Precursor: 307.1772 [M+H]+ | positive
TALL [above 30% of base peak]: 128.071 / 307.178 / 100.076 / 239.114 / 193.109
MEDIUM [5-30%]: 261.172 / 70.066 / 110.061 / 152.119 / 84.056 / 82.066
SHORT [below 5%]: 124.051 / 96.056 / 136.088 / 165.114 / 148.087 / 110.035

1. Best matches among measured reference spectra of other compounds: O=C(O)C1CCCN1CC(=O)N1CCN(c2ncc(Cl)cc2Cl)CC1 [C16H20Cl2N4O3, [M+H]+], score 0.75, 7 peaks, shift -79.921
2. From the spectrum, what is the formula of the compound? C15H22N4O3
3. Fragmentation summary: 261.172 C14H21N4O+; 239.114 C10H15N4O3+; 193.109 C9H13N4O+; 152.119 C8H14N3+; 128.071 C6H10NO2+; 110.061 C6H8NO+; 100.076 C5H10NO+; 70.066 C4H8N+
4. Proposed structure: O=C(CN1CCCC1C(=O)O)Nc1ccnn1C1CCCC1
5. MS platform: Bruker timsTOF Pro 2
6. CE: stepped 20/40/60 eV
7. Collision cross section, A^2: 169.9
